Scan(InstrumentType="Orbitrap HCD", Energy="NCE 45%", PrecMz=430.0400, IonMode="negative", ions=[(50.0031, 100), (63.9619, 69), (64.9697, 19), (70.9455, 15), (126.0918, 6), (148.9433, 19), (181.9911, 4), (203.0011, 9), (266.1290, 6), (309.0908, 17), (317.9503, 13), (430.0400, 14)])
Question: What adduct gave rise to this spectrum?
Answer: [M-H]-
Question: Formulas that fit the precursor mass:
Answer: C17H19Cl2N3O4S (-0.1 ppm), C10H18ClF4N5O3S2 (-0.7 ppm), C12H22Cl2F2NO7P (-1.4 ppm), C26H10ClN3O2 (+2.6 ppm), C17H11F5N3O3P (+3.4 ppm); 144 CHNOPSFCl formulas within 5 ppm
Question: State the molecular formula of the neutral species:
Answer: C17H19Cl2N3O4S
Question: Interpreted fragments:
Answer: 317.9503 C10H6Cl2N3O3S-; 203.0011 C10H4ClN2O-; 126.0918 C7H12NO-; 64.9697 HO2S-; 63.9619 O2S-
Question: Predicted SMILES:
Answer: O=c1c(Cl)c(Cl)cnn1-c1ccc(S(=O)(=O)NC2CCC(CO)CC2)cc1
